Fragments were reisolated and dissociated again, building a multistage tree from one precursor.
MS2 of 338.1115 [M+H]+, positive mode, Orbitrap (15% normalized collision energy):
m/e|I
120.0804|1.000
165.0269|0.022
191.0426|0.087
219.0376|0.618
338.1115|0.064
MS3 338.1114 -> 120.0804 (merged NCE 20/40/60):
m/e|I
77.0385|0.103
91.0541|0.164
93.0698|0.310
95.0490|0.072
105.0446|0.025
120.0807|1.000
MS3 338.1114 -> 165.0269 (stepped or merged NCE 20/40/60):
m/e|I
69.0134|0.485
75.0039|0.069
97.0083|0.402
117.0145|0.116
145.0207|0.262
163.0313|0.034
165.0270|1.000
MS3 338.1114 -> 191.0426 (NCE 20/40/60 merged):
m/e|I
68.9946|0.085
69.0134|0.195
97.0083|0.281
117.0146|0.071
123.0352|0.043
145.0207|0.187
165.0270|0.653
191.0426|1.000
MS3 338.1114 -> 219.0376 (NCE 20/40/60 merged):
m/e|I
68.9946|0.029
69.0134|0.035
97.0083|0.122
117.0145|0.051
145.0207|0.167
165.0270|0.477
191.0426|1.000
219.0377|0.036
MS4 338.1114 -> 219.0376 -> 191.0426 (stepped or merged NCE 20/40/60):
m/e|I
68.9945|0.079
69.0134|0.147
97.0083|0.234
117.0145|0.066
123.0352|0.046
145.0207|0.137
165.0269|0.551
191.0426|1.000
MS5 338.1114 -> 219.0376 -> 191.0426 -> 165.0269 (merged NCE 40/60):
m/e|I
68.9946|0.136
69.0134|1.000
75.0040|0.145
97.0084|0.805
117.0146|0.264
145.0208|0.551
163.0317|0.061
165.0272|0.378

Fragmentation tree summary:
C16H15F3N3O2+ -(C8H5F3N2O2)-> C8H10N+
C16H15F3N3O2+ -(C11H11NO)-> C5H4F3N2O+
C16H15F3N3O2+ -(C9H9NO)-> C7H6F3N2O+
C16H15F3N3O2+ -(C8H9N)-> C8H6F3N2O2+ -(CO)-> C7H6F3N2O+ -(C2H2)-> C5H4F3N2O+
1. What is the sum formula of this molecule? C16H14F3N3O2
2. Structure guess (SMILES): CC(C(=O)N1Cc2ccccc2C1)n1nc(C(F)(F)F)ccc1=O
